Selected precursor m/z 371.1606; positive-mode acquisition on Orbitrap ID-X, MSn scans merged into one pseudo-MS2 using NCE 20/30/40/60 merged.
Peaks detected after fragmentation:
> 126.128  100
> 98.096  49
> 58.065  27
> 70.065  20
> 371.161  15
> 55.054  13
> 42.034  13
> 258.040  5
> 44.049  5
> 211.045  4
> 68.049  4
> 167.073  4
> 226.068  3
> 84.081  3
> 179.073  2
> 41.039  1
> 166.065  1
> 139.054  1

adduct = [M+H]+
formula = C21H26N2S2
smiles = CSc1ccc2c(c1)N(CCC1CCCCN1C)c1ccccc1S2
